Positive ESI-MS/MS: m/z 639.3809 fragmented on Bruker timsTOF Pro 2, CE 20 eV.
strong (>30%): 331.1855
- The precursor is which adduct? [2M+Na]+
- Determine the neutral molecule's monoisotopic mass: 308.1961
- From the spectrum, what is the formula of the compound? C14H24N6O2
